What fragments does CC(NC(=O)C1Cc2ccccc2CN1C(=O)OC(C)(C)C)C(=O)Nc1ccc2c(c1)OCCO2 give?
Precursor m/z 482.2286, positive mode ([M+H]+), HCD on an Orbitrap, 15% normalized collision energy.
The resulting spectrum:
strong (>30%): 231.113 [C13H15N2O2+] 382.177 [C21H24N3O4+]
medium (5-30%): 275.103 [C14H15N2O4+] 132.081 [C9H10N+] 203.118 [C12H15N2O+]
weak (<5%): 223.108 [C11H15N2O3+]
